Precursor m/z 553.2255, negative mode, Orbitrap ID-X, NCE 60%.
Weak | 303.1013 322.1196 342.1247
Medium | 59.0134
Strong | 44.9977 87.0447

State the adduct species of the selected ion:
[M+HCOO]-
Formula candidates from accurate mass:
C27H34F2O7 (+0.1 ppm), C24H39Cl2FN2O4 (+0.4 ppm), C28H33ClF4N2 (+0.9 ppm), C21H33ClN10OS (+4.9 ppm); 159 CHNOPSFCl formulas within 5 ppm
Formula:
C27H34F2O7
Precursor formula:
C28H35F2O9-
Indicative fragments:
59.0134 = acetate or sugar cross-ring ion
Is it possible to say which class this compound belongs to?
Pregnane steroids
Write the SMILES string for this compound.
CCCC(=O)OC1(C(=O)COC(C)=O)CCC2C3CC(F)C4=CC(=O)C=CC4(C)C3(F)C(O)CC21C
Name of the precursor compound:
difluprednate
